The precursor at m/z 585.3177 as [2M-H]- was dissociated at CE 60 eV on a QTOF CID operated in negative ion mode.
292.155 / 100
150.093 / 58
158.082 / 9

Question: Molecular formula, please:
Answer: C16H23NO4
Question: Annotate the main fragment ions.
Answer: 292.155 C16H22NO4-, 158.082 C7H12NO3-, 150.093 C9H12NO-
Question: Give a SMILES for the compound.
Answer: C1COCCC1(CC(=O)O)NC(=O)C1CC2C=CC1CC2
